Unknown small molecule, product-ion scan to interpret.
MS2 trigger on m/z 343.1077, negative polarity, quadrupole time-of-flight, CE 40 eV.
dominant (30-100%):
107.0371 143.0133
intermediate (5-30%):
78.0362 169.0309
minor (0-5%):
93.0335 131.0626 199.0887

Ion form [M-H]-; neutral M computed as 343.1077 + 1.0073 = 344.1150.
Elemental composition C16H17ClN6O (-0.8 ppm, RDBE 11), picked from 79 formulas within 10 ppm.
Assign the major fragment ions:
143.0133 C4H4ClN4-, loss of C12H12N2O
107.0371 C4H3N4-, loss of C12H13ClN2O
93.0335 C6H5O-, loss of C10H11ClN6
78.0362 C5H4N-, loss of C11H12ClN5O
The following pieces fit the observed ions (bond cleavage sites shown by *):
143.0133 *Nc1ncnc(N)c1Cl
107.0371 *Nc1ncnc(N)c1*
78.0362 *c1cccnc1
The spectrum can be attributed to (4R,5S)-4-[(6-amino-5-chloropyrimidin-4-yl)amino]-1-cyclopropyl-5-(pyridin-3-yl)pyrrolidin-2-one, C16H17ClN6O, c1nc(N)c(Cl)c(NC2CC(=O)N(C3CC3)C2c2cccnc2)n1.
